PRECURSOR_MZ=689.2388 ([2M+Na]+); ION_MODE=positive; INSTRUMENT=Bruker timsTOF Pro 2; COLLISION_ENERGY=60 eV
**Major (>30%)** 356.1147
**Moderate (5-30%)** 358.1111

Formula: C17H20ClN3O2
Precursor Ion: C34H40Cl2N6NaO4+
